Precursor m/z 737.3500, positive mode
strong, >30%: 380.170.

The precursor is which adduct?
[2M+Na]+
Exact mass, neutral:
357.1801
Predicted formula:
C18H23N5O3
Top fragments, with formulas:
380.170 C18H23N5NaO3+
Instrument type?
Bruker timsTOF Pro 2
CE:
20 eV
Collision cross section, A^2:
263.8
